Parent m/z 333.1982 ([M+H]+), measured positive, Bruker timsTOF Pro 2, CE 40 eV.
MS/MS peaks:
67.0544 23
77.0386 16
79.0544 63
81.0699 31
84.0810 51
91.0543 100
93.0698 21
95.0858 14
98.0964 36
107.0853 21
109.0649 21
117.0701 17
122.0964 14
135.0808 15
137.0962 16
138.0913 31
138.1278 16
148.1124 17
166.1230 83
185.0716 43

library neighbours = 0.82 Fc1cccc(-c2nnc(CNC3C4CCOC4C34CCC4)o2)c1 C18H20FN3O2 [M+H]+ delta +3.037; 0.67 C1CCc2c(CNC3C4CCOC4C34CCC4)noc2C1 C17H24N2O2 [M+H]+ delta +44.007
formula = C19H25FN2O2
fragments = 166.1230 C10H16NO+, 91.0543 C7H7+, 79.0544 C6H7+
smiles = NC(=O)C(CNC1C2CCOC2C12CCC2)Cc1ccc(F)cc1
